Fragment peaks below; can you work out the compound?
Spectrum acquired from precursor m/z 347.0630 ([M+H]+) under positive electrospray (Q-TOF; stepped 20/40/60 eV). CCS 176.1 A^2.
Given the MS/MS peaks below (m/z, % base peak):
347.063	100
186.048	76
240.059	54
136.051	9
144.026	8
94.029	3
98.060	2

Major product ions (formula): 240.059 C10H8F2N3O2+; 186.048 C7H6F2N3O+; 136.051 C6H6N3O+. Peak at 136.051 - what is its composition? C6H6N3O+. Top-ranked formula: C12H12F2N4O4S. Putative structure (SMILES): CN1CCC(c2nc(-c3ccc(OC(F)F)cn3)no2)S1(=O)=O.
